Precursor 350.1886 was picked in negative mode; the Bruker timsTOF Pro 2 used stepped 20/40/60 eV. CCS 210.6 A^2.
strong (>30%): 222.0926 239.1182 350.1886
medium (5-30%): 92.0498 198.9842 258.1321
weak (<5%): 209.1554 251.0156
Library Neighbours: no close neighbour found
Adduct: [M-H]-
Formula: C21H25N3O2
Fragments: 239.1182 C15H15N2O-; 222.0926 C15H12NO-; 92.0498 C6H6N-
Groups: amide, secondary amine, benzene ring, pyrrolidine
Smiles: O=C(CC1CCCN1)NC(Cc1ccccc1)C(=O)Nc1ccccc1
